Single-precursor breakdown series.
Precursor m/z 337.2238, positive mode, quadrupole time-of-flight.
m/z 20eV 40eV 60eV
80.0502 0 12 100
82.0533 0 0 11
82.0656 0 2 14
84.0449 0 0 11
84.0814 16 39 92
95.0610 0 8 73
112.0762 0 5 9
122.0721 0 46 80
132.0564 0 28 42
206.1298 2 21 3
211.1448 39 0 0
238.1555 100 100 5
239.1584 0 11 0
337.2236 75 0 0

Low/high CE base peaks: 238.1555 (C12H20N3O2+) / 80.0502 (C5H6N+).
{"adduct": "[M+H]+", "formula": "C17H28N4O3", "smiles": "COC1CC(C(=O)N2CCCC2)N(Cc2noc(C(C)(C)C)n2)C1"}
